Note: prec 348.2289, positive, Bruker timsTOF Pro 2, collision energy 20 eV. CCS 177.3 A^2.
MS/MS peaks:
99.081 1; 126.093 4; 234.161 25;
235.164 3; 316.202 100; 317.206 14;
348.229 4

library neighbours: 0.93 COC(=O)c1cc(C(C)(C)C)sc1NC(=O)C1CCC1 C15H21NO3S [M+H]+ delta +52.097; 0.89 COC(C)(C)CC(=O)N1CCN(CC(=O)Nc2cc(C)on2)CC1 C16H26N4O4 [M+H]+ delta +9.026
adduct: [M+H]+
neutral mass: 347.2209
formula: C19H29N3O3
precursor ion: C19H30N3O3+
fragments: 316.202 C18H26N3O2+; 234.161 C13H20N3O+; 126.093 C7H12NO+
neutral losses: CH4O (methanol) to 316.202
groups: amide; methoxy; piperidine
smiles: COC1(c2noc(CC3CCN(C(=O)C4CCC4)CC3)n2)CCCC1
